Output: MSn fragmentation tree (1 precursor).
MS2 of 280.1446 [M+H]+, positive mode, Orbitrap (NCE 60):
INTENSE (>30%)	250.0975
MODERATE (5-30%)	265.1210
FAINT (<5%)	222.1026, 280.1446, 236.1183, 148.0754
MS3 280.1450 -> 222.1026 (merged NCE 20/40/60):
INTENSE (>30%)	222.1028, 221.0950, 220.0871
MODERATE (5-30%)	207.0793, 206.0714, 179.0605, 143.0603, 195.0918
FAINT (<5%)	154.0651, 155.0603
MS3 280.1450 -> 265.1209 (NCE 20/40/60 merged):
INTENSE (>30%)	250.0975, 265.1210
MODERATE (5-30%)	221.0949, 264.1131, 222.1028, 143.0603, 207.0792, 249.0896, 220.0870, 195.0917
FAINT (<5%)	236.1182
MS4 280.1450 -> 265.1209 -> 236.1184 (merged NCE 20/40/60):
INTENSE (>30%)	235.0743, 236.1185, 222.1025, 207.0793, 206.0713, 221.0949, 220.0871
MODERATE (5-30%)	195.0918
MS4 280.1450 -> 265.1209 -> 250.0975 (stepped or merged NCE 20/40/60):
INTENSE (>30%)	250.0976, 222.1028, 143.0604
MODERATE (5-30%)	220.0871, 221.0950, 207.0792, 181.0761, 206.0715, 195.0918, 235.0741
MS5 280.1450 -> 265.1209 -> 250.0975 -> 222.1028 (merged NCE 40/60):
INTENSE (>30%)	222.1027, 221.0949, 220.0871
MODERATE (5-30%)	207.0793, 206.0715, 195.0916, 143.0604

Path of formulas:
C17H18N3O+ -(C3H6O)-> C14H12N3+
C17H18N3O+ -(CH3)-> C16H15N3O+ -(CHO)-> C15H14N3+
C17H18N3O+ -(CH3)-> C16H15N3O+ -(CH3)-> C15H12N3O+ -(CO)-> C14H12N3+
Q: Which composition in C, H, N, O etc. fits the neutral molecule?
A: C17H17N3O
Q: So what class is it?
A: Amines
Q: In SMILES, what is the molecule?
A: COc1ccc(N(C)c2nc(C)nc3ccccc23)cc1
Q: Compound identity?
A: Verubulin
